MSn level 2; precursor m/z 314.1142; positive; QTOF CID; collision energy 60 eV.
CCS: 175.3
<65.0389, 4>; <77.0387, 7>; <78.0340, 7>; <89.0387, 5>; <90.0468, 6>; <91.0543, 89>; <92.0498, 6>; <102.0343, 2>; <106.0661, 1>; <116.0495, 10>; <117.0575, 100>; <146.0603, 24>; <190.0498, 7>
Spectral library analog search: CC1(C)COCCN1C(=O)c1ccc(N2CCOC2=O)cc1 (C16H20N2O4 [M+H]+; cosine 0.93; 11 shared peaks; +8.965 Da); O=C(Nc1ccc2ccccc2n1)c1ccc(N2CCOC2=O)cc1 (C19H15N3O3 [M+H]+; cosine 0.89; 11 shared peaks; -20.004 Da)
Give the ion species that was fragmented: [M+H]+
Formula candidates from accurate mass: C16H15N3O4 (+2.1 ppm), C14H20FN3S2 (-4.3 ppm), C16H15F4NO (-6.6 ppm), C9H20N3O7P (+9.7 ppm); 45 CHNOPSFCl formulas within 10 ppm
Q: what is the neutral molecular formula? C16H15N3O4
SMILES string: COc1cccnc1NC(=O)c1ccc(N2CCOC2=O)cc1
